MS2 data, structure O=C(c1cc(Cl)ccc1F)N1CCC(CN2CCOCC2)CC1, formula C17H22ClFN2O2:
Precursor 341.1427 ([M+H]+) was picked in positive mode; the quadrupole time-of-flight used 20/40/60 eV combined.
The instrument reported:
100.076 3 "C5H10NO+" | 108.984 2 "C6H2Cl+" | 128.991 20 "C6H3ClF+" | 156.986 100 "C7H3ClFO+" | 254.075 17 "C13H14ClFNO+" | 341.143 46 "C17H23ClFN2O2+"
